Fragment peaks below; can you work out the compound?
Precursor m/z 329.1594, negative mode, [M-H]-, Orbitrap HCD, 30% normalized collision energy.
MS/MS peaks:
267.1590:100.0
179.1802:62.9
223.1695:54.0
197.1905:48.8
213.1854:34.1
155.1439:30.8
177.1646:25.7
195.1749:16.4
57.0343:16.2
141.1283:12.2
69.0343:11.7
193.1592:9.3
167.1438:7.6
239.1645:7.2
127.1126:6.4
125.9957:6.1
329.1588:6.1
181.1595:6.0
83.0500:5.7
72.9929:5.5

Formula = C16H26O7
Smiles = CCCCCCCCCCC1C(=O)OC(C(=O)O)C1(O)C(=O)O
Name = 4-decyl-3-hydroxy-5-oxooxolane-2,3-dicarboxylic acid
